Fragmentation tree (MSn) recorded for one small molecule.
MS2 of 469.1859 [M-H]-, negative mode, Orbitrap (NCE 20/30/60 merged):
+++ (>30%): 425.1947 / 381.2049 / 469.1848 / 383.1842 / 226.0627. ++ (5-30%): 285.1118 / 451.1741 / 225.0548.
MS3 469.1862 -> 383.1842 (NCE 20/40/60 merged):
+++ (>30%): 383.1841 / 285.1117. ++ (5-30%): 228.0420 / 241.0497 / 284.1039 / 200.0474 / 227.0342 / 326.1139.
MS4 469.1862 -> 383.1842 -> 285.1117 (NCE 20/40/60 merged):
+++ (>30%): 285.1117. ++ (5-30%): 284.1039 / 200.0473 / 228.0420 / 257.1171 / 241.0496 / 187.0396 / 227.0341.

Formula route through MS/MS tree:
C26H29O8- -(C3H2O3)-> C23H27O5- -(C6H10O)-> C17H17O4-
Composition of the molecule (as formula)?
C26H30O8
What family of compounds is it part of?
Depsides and depsidones
Name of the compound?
Physodic acid
Give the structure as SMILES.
CCCCCC(=O)Cc1cc(O)cc2c1C(=O)Oc1cc(O)c(C(=O)O)c(CCCCC)c1O2
